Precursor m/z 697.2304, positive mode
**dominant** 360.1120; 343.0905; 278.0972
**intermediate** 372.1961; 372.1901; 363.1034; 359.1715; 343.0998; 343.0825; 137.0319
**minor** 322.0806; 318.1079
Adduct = [2M+Na]+
Neutral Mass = 337.1209
Formula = C14H19N5O3S
Rdbe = 8
Instrument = Bruker timsTOF Pro 2
Collision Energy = 40 eV
Ccs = 257.0
